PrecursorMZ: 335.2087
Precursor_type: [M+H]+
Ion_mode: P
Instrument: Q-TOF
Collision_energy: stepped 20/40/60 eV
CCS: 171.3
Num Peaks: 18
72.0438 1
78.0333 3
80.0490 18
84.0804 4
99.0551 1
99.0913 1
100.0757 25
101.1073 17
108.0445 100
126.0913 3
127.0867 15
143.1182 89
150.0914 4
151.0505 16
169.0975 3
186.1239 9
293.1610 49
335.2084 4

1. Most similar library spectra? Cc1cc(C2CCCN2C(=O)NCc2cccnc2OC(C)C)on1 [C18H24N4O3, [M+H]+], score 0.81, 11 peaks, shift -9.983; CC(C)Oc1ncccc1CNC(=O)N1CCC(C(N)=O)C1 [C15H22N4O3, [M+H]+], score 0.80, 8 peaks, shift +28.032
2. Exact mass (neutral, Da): 334.2005
3. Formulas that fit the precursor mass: C17H26N4O3 (+2.8 ppm), C17H34O2S2 (+4.2 ppm), C11H27N8O2P (+5.9 ppm), C12H24F2N8O (-8.0 ppm); 19 CHNOPSFCl formulas within 10 ppm
4. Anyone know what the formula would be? C17H26N4O3
5. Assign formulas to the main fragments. 293.1610 C14H21N4O3+, 143.1182 C7H15N2O+, 108.0445 C6H6NO+, 100.0757 C5H10NO+, 80.0490 C5H6N+
6. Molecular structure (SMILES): CC(=O)N1CCCN(C(=O)NCc2cccnc2OC(C)C)CC1
